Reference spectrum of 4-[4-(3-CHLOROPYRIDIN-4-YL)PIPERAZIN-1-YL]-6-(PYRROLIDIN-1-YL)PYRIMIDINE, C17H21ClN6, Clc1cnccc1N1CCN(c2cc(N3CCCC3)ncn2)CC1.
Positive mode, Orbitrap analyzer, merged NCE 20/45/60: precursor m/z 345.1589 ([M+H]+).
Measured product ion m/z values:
intense, over 30%: 345.159 [C17H22ClN6+]; 217.145 [C12H17N4+]
moderate, 5 to 30%: 191.129 [C10H15N4+]; 121.076 [C7H9N2+]
faint, up to 5%: 155.037 [C7H8ClN2+]; 175.098 [C9H11N4+]; 189.113 [C10H13N4+]; 202.121 [C11H14N4+]
